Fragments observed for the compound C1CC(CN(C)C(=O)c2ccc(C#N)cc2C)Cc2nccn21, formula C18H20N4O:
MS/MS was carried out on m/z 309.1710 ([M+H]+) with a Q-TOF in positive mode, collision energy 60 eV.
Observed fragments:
Peak m/z	rel. int.	Annotation
81.0454	7	C4H5N2+
89.0394	35	C7H5+
116.0501	100	C8H6N+
119.0610	18	C7H7N2+
120.0685	8	C7H8N2+
121.0768	46	C7H9N2+
135.0923	14	C8H11N2+
144.0459	27	C9H6NO+
Collision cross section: 177.4
